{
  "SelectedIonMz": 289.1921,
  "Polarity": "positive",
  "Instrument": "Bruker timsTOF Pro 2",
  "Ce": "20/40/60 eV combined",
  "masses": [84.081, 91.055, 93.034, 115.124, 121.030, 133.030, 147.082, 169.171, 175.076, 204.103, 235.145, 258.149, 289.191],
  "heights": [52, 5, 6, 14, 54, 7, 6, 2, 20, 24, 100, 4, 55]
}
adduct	[M+H]+
precursor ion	C17H25N2O2+
formula	C17H24N2O2
groups	amide, secondary amine, benzene ring, piperidine
smiles	CNC1CCCN(C(=O)c2ccccc2OCC2CC2)C1
